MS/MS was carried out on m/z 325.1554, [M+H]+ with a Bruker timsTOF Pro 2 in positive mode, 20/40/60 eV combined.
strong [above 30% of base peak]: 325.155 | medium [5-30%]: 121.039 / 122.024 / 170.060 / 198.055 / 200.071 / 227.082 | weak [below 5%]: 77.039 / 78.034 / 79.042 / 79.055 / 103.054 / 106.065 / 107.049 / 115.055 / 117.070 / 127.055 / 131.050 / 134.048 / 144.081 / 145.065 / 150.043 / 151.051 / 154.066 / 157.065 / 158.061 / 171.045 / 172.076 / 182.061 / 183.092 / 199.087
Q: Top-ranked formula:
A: C19H20N2O3
Q: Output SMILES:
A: O=C(c1cnccc1Oc1ccccc1)N1CC(C2CCOC2)C1
